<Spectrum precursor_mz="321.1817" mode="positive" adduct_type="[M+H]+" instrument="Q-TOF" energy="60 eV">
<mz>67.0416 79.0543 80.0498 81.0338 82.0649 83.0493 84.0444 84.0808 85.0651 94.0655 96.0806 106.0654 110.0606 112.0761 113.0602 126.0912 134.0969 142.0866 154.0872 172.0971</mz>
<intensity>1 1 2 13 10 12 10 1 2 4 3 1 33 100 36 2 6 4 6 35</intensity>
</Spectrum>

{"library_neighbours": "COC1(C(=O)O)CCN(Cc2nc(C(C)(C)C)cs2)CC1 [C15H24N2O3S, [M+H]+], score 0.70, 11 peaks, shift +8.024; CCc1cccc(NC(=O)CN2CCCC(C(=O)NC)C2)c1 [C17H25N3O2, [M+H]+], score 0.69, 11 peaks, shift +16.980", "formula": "C17H24N2O4", "groups": "ester; amide; alcohol; methoxy; tertiary amine; benzene ring; piperidine", "smiles": "CCc1cccc(NC(=O)CN2CCC(O)(C(=O)OC)CC2)c1"}
